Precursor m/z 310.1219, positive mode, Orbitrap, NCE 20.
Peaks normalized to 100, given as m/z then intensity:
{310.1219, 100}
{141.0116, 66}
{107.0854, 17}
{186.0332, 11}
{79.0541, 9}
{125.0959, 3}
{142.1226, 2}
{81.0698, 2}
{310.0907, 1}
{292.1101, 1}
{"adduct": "[M+H]+", "neutral_mass": "309.1147", "formula": "C14H19N3O3S", "groups": "amide; alcohol; thiazole", "smiles": "Cc1ncc(NC(=O)C(=O)NC2CC3CC(CO)CC32)s1"}
